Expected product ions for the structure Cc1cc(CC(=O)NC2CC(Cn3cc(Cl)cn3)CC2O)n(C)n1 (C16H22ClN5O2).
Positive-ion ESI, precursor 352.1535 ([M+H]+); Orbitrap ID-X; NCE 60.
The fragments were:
intense, 30-100%	79.054 [C6H7+] 96.080 [C6H10N+] 109.076 [C6H9N2+]
moderate, 5-30%	68.049 [C4H6N+] 77.038 [C6H5+] 95.049 [C6H7O+] 103.005 [C3H4ClN2+] 137.071 [C7H9N2O+]
faint, 0-5%	70.065 [C4H8N+] 81.057 [C5H7N+] 82.065 [C5H8N+] 97.064 [C6H9O+] 105.044 [C6H5N2+] 114.091 [C6H12NO+] 115.005 [C4H4ClN2+]
